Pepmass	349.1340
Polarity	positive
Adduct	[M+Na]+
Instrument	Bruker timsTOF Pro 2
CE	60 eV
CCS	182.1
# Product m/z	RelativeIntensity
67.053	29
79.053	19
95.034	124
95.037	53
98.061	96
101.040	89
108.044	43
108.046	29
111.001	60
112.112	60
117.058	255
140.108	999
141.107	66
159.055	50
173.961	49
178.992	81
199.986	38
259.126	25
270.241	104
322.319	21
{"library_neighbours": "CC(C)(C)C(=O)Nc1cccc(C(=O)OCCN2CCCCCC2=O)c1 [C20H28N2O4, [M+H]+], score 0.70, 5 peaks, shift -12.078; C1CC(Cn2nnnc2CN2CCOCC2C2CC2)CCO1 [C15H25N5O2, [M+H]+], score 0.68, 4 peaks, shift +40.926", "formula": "C16H20F2N2O3", "fragments": "140.108 C8H14NO+; 112.112 C7H14N+; 108.044 C6H6NO+; 98.061 C5H8NO+; 95.037 C5H5NO+; 95.034 C3H6NNaO+", "smiles": "O=C(COc1cc(F)ccc1F)NCCN1CCCCCC1=O", "name": "2-(2,5-difluorophenoxy)-N-[2-(2-oxoazepan-1-yl)ethyl]acetamide"}
